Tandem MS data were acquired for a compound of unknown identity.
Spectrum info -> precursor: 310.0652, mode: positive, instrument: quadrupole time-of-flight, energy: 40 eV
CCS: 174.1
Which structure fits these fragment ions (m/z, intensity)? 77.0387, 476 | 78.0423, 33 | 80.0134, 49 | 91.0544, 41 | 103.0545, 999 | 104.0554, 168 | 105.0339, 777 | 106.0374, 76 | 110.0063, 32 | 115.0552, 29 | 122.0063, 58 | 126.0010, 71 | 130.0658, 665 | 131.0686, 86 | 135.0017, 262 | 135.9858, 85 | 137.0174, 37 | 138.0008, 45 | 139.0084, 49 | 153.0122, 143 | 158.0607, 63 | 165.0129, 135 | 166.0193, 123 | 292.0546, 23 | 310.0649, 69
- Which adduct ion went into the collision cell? [M+H]+
- Write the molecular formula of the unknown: C16H11N3O2S
- SMILES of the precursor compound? O=c1c2sccc2ncn1Cc1cc(-c2ccccc2)on1
